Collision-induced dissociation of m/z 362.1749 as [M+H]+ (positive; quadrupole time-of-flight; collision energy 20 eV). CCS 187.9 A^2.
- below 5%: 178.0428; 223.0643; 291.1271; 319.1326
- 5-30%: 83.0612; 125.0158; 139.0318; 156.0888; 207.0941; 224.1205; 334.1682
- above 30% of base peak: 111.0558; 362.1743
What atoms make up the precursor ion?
C18H25ClN5O+
Determine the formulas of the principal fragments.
319.1326 C16H20ClN4O+; 224.1205 C13H19ClN+; 207.0941 C13H16Cl+; 156.0888 C5H10N5O+; 139.0318 C8H8Cl+; 125.0158 C7H6Cl+
Seeing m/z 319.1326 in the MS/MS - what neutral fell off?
C2H5N
Motif-indicating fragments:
125.0158 = chlorobenzyl
Which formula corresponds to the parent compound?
C18H24ClN5O
Degrees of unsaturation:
9
Structure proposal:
NCCn1cc(C(=O)NCC2(c3ccc(Cl)cc3)CCCCC2)nn1
